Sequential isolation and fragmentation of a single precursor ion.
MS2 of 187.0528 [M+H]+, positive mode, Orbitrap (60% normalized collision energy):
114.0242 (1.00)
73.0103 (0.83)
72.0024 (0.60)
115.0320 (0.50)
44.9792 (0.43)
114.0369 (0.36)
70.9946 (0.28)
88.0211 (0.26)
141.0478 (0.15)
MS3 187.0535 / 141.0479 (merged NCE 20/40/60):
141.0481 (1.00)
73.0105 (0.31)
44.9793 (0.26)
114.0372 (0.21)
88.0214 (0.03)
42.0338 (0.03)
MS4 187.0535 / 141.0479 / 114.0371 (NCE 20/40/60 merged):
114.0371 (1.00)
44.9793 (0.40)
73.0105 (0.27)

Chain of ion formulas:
C7H11N2O2S+, minus CH2O2 gives C6H9N2S+, minus CHN gives C5H8NS+
FORMULA: C7H10N2O2S
SMILES: Cc1csc(NC(C)C(=O)O)n1
